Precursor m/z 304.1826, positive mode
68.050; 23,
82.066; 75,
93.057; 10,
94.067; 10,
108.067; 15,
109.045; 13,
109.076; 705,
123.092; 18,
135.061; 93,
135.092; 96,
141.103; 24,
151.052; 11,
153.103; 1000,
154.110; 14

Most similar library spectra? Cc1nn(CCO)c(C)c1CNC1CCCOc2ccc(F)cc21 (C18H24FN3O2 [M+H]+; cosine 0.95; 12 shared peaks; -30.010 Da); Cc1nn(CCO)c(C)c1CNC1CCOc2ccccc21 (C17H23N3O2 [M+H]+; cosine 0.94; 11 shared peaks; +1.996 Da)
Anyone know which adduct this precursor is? [M+H]+
Candidate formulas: C17H22FN3O (+2.1 ppm), C16H27ClFNO (-3.9 ppm), C20H21N3 (+5.9 ppm), C14H26FN3OS (-9.0 ppm); 16 CHNOPSFCl formulas within 10 ppm
What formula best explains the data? C17H22FN3O
Connectivity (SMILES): Cc1nn(CCO)c(C)c1CNC1CCc2c(F)cccc21
Library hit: 2-(4-{[(4-fluoro-2,3-dihydro-1H-inden-1-yl)amino]methyl}-3,5-dimethyl-1H-pyrazol-1-yl)ethan-1-ol
MS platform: Bruker timsTOF Pro 2
CE: 40 eV
CCS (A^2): 170.4
